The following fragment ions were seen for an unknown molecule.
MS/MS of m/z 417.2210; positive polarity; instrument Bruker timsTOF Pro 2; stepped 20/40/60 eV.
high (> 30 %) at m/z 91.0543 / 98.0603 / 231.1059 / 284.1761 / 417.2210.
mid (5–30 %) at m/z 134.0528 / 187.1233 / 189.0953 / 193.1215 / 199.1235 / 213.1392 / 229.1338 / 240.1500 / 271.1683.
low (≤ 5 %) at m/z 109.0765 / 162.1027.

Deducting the [M+H]+ adduct from the precursor gives 417.2210 - 1.0073 = 416.2137 Da.
Formula: C21H26F2N6O, +0.3 ppm, RDBE 11 (one of 105 candidates at 10 ppm).
Given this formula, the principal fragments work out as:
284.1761 C17H22N3O+, loss of C4H5F2N3
240.1500 C15H18N3+, loss of C6H9F2N3O
231.1059 C9H13F2N4O+, loss of C12H14N2
229.1338 C14H17N2O+, loss of C7H10F2N4
199.1235 C13H15N2+, loss of C8H12F2N4O
189.0953 C7H11F2N4+, loss of C14H16N2O
134.0528 C4H6F2N3+, loss of C17H21N3O
98.0603 C5H8NO+, loss of C16H19F2N5
91.0543 C7H7+, loss of C14H20F2N6O; benzyl/tropylium
Fragment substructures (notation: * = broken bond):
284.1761 *CN1CCOCC1c1c(C)nn(Cc2ccccc2)c1C
231.1059 *C1COCCN1Cc1ncnn1CC(F)F
229.1338 *OCC(*)c1c(C)nn(Cc2ccccc2)c1C
199.1235 *C(*)c1c(C)nn(Cc2ccccc2)c1C
Assigned: 3-(1-benzyl-3,5-dimethyl-1H-pyrazol-4-yl)-4-{[1-(2,2-difluoroethyl)-1H-1,2,4-triazol-5-yl]methyl}morpholine / C21H26F2N6O / Cc1nn(Cc2ccccc2)c(C)c1C1COCCN1Cc1ncnn1CC(F)F
